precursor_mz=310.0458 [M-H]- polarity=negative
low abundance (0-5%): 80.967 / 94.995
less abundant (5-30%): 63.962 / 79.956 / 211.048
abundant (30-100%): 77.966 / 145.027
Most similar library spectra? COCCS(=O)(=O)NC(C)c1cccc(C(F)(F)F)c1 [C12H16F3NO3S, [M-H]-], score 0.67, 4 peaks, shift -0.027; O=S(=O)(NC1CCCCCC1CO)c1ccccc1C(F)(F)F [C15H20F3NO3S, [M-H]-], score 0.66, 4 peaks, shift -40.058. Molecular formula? C10H12F3N3O3S. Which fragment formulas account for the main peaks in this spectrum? 145.027 C7H4F3-, 79.956 O3S-, 77.966 NO2S-. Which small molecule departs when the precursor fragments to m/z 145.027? C3H7N3O3S. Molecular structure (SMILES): NS(=O)(=O)NCCNC(=O)c1ccc(C(F)(F)F)cc1. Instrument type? Bruker timsTOF Pro 2. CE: 60 eV. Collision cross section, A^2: 163.2.
